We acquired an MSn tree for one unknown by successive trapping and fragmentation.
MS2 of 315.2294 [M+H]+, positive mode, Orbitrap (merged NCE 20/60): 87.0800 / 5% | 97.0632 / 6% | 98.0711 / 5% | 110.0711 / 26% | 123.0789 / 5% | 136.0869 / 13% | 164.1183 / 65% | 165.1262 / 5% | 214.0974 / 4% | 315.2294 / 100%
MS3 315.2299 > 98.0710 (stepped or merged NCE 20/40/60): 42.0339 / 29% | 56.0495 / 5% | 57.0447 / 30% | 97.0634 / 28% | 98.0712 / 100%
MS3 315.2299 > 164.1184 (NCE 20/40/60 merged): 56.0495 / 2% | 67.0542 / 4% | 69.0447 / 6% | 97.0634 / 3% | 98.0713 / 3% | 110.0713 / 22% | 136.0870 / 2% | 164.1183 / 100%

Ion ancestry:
C17H27N6+ -(C13H19N3)-> C4H8N3+
C17H27N6+ -(C8H13N3)-> C9H14N3+
formula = C17H26N6
smiles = CC(C)Cc1cc(N2CCC(Cc3nncn3C)CC2)ncn1
